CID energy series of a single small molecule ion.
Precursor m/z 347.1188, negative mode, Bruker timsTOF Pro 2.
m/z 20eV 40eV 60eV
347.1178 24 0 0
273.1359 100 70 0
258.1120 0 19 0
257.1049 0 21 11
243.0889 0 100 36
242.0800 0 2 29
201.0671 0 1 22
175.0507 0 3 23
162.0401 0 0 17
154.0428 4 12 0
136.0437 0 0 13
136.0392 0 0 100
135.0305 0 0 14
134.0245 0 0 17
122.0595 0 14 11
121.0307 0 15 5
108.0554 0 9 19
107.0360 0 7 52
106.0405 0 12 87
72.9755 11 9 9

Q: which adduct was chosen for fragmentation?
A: [M-H]-
Q: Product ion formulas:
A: 154.0428 C6H8N3S-, 122.0595 C7H8NO-, 108.0554 C5H6N3-, 106.0405 C5H4N3-, 72.9755 C2HOS-
Q: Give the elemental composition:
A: C16H20N4O3S
Q: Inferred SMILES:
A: COc1ccc(CNC(=O)CSc2nc(C)cc(N)n2)cc1OC
